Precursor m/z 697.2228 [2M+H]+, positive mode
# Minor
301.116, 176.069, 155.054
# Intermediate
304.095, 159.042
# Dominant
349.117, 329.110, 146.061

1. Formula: C18H15F3N2O2
2. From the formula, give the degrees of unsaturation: 11
3. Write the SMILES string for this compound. O=C1CC(C(=O)NCc2ccc(C(F)(F)F)cc2)c2ccccc2N1
4. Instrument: Bruker timsTOF Pro 2
5. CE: stepped 20/40/60 eV
6. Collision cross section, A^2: 237.2
